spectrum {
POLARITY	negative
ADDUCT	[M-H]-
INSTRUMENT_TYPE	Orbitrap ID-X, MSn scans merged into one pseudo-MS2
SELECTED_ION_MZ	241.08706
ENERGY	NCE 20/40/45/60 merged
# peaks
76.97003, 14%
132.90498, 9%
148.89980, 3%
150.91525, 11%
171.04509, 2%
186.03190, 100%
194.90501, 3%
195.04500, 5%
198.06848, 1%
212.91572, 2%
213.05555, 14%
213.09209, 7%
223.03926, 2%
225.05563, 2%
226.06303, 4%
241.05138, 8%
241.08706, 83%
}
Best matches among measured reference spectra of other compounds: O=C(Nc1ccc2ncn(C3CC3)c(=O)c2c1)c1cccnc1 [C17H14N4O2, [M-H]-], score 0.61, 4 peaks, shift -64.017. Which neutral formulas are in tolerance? C15H14O3 (+0.2 ppm), C8H14N6OS (-2.7 ppm), C10H15ClN4O (+3.7 ppm), C9H20Cl2N2O (-3.9 ppm), C9H15N4O2P (+4.4 ppm); 12 CHNOPSFCl formulas within 5 ppm. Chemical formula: C15H14O3. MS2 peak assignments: 213.09209 C14H13O2-; 213.05555 C13H9O3-; 186.03190 C11H6O3-. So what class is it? Naphthalenes / Naphthoquinones. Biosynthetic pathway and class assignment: Polyketides > Naphthalenes. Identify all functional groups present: ketone, benzene ring, prenyl. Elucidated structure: CC(C)=CCC1=C(O)c2ccccc2C(=O)C1=O. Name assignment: lapachol.
